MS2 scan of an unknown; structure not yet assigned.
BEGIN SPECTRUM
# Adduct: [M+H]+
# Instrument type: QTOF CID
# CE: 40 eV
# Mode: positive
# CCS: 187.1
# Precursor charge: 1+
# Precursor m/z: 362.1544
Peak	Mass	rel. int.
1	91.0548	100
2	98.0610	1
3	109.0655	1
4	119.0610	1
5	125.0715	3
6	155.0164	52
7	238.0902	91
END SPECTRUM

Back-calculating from [M+H]+, 362.1544 - 1.0073 yields a neutral mass of 361.1471 Da.
Taking C18H23N3O3S from the 76 candidates at 10 ppm (+3.1 ppm error, RDBE 9).
The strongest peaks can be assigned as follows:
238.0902 C12H16NO2S+, loss of C6H8N2O
155.0164 C7H7O2S+, loss of C11H17N3O
125.0715 C6H9N2O+, loss of C12H15NO2S
91.0548 C7H7+, loss of C11H17N3O3S
Fragment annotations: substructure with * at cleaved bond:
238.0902 *C1CCCCN1S(=O)(=O)c1cccc(C)c1
155.0164 *S(=O)(=O)c1cccc(C)c1
125.0715 *c1nnc(C2CCC2)o1
91.0548 *c1cccc(C)c1
Spectrum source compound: Cc1cccc(S(=O)(=O)N2CCCCC2c2nnc(C3CCC3)o2)c1, C18H23N3O3S.
